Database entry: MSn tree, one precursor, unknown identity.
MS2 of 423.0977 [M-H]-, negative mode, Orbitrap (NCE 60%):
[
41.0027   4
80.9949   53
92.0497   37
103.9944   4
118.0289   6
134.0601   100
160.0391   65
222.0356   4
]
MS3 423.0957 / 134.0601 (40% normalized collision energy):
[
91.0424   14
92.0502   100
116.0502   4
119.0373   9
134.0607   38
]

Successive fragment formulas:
C20H15F4N2O4-, minus C12H7F4NO3 gives C8H8NO-
1. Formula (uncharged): C20H16F4N2O4
2. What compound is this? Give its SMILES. CC(=O)c1ccc(NC(=O)C(F)(F)C(F)(F)C(=O)Nc2ccc(C(C)=O)cc2)cc1
